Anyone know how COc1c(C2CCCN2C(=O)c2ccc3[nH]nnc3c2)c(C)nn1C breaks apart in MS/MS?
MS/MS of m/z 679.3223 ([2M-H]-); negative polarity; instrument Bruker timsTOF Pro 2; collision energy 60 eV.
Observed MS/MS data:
MZ 117.0330 INT 33
MZ 118.0405 INT 5 C6H4N3-
MZ 145.0278 INT 27
MZ 163.0871 INT 7 C9H11N2O-
MZ 173.0502 INT 8
MZ 175.0619 INT 2 C8H7N4O-
MZ 178.0991 INT 43 C9H12N3O-
MZ 187.0635 INT 100 C9H7N4O-
MZ 339.1586 INT 64 C17H19N6O2-
